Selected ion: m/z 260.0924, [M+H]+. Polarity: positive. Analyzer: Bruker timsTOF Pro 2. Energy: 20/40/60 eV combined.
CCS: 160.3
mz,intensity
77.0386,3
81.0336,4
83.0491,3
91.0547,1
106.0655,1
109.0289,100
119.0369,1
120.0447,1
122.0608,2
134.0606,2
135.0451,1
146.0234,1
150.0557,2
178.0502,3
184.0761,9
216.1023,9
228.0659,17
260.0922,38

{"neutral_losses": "CH4O (methanol) to 228.0659, CO2 (carbon dioxide) to 216.1023", "formula": "C14H13NO4", "name": "methyl 4-(3-methylfuran-2-amido)benzoate", "smiles": "COC(=O)c1ccc(NC(=O)c2occc2C)cc1"}
